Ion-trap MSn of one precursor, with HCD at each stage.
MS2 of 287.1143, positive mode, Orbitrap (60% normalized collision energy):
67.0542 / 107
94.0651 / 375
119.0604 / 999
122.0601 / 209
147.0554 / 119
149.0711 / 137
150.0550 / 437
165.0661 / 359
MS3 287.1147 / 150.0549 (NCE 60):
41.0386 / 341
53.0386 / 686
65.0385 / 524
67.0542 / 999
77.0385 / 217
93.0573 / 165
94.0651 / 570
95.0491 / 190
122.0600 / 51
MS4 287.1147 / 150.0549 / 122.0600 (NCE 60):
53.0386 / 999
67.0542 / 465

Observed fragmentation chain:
C14H15N4O3+, minus C6H7N3O gives C8H8NO2+, minus CO gives C7H8NO+
{"adduct": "[M+H]+", "formula": "C14H14N4O3", "name": "Pyridoxal isonicotinoyl hydrazone", "smiles": "Cc1ncc(CO)c(C=NNC(=O)c2ccncc2)c1O"}
